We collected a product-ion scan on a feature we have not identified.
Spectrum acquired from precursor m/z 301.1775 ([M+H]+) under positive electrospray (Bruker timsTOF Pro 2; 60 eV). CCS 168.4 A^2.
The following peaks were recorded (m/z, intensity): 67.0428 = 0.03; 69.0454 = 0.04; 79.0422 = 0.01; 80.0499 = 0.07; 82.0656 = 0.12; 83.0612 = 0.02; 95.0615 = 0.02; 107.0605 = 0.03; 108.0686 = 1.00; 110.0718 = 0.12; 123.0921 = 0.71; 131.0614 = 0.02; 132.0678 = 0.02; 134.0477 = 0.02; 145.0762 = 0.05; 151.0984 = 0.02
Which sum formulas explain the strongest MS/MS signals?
123.0921 C7H11N2+; 110.0718 C5H8N3+; 108.0686 C6H8N2+; 82.0656 C5H8N+; 80.0499 C5H6N+
Interpret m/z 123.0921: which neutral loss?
C8H10N4O
Neutral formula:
C15H20N6O
Groups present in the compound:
amide; tertiary amine; pyridine
Propose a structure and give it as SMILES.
CCc1cnccc1NC(=O)C1Cn2c(C)nnc2CN1C
